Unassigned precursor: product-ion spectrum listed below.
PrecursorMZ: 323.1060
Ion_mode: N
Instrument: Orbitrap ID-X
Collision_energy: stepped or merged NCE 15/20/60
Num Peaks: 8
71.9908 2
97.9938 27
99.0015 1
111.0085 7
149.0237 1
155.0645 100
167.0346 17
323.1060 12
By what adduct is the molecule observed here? [M-H]-. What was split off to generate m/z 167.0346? C7H12N2S. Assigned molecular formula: C15H20N2O4S. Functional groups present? carboxylic acid, amide, thiazole. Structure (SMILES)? CC(C)(C)c1csc(NC(=O)C2C3CCC(O3)C2C(=O)O)n1.
